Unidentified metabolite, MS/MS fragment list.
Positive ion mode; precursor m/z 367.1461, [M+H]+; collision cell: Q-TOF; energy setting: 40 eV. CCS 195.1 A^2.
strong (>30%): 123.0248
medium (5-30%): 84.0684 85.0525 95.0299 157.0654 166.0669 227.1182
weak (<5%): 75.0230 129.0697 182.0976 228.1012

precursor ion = C21H20FN2O3+
formula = C21H19FN2O3
groups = amide; benzene ring; aryl fluoride
smiles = O=C(COc1ccc2ccccc2c1)NCCNC(=O)c1ccc(F)cc1
